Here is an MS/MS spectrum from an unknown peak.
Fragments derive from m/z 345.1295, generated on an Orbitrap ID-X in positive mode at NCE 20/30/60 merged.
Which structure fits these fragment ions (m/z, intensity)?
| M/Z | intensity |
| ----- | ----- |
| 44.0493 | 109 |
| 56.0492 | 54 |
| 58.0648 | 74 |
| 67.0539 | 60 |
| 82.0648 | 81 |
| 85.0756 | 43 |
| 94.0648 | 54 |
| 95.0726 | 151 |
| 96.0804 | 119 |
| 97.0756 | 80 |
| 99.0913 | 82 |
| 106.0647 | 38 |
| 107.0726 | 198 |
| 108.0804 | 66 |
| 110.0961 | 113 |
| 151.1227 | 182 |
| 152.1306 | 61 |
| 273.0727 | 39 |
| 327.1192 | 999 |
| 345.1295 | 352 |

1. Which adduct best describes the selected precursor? [M+H]+
2. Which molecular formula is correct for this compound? C15H24N2O3S2
3. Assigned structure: CCc1ccc(S(=O)(=O)N2CCN(CC(O)C3CC3)CC2)s1
